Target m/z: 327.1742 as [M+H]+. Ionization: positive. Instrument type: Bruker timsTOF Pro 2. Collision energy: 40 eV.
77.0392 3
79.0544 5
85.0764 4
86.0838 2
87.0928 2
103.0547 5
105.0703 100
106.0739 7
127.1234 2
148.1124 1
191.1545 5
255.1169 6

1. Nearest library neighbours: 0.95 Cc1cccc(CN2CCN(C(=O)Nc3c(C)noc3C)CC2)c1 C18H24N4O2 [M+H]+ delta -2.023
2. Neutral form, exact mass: 326.1664
3. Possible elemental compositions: C16H23F5O (+0.1 ppm), C16H26N2O3S (+1.6 ppm), C13H24F2N2O5 (+4.9 ppm); 38 CHNOPSFCl formulas within 10 ppm
4. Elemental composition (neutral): C16H26N2O3S
5. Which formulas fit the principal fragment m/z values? 255.1169 C12H19N2O2S+; 105.0703 C8H9+; 103.0547 C8H7+
6. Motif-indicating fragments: 77.0392 = phenyl
7. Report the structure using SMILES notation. CC(C)(CO)N1CCN(S(=O)(=O)CCc2ccccc2)CC1
